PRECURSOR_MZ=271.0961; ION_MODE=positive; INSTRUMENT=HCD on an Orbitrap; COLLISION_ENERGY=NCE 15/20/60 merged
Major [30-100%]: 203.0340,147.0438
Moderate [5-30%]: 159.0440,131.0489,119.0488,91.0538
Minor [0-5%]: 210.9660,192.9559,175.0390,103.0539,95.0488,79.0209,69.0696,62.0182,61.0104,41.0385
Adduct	[M+H]+
Neutral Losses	C5H8 (isoprene (C5H8)) to 203.0340
Formula	C16H14O4
Smiles	CC(C)=CCOc1c2ccoc2cc2oc(=O)ccc12
Name	Isoimperatorin
